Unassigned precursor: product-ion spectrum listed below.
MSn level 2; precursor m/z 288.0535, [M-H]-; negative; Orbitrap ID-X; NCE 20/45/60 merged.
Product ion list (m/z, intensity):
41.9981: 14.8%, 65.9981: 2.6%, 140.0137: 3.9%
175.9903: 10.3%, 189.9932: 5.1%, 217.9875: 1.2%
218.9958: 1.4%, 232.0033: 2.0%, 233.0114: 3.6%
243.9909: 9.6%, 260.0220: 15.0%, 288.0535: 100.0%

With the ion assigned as [M-H]-, the free molecule has mass 288.0535 + 1.0073 = 289.0608.
For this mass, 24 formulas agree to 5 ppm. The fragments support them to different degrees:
C13H12N3O3P -2.9 ppm, 100%
C14H12ClN3O2 -3.6 ppm, 100%
C11H15NO6S -4.3 ppm, 78%
C7H11F4N5OS -4.4 ppm, 98%
C6H14Cl2FN7O -4.6 ppm, 84%
C13H12N3O3P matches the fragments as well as C14H12ClN3O2; still, the formula is C14H12ClN3O2 (-3.6 ppm, RDBE 10).
Main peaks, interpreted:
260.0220 C12H7ClN3O2-, loss of ethylene (C2H4)
243.9909 C11H3ClN3O2-, loss of C3H8
233.0114 C11H6ClN2O2-, loss of C3H5N
189.9932 C9H3ClN2O-, loss of C5H8NO
41.9981 CNO-, loss of C13H11ClN2O; cyanate
Matched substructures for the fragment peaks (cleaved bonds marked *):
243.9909 *NC(*)c1nc(=O)c2oc3ccc(Cl)cc3c2[nH]1
233.0114 *C(*)c1nc(=O)c2oc3ccc(Cl)cc3c2[nH]1
Assigned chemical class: Organoheterocyclic compounds / Benzofurans
The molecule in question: 8-chloro-2-[(2S)-pyrrolidin-2-yl]-[1]benzofuro[3,2-d]pyrimidin-4-ol (C14H12ClN3O2), SMILES c1c(Cl)ccc2oc3c(=O)nc(C4CCCN4)[nH]c3c12.
